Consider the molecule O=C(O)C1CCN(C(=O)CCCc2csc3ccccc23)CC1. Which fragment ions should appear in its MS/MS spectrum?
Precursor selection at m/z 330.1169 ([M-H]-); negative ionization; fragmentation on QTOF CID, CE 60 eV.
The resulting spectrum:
mz,intensity
124.0747,5
126.0551,8
128.0713,72
146.0193,100
146.0233,17
147.0265,95
175.0579,12
Collision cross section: 185.7
